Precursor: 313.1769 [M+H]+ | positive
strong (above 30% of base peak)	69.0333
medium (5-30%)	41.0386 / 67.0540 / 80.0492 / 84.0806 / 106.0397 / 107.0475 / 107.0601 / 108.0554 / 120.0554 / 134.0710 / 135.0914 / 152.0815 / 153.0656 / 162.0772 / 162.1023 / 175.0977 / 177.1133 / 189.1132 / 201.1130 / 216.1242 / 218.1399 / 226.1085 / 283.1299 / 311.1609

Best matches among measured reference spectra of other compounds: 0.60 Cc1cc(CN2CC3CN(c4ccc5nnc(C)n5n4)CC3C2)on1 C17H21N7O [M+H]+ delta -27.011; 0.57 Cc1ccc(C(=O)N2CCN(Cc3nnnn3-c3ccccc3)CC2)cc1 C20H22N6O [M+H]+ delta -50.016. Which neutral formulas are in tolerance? C16H20N6O (-0.8 ppm), C18H23F3O (-1.5 ppm), C8H22ClFN10 (-1.7 ppm), C14H29ClO5 (-2.3 ppm), C13H29FN2OS2 (-2.9 ppm); 15 CHNOPSFCl formulas within 5 ppm. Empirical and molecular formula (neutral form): C16H20N6O. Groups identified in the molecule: amide; piperidine; pyrazole; pyrimidine. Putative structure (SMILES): O=C(Nc1cnn(-c2ncncc2N2CCCCC2)c1)C1CC1. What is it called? N-{1-[5-(PIPERIDIN-1-YL)PYRIMIDIN-4-YL]-1H-PYRAZOL-4-YL}CYCLOPROPANECARBOXAMIDE. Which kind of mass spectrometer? Orbitrap ID-X. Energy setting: NCE 60.
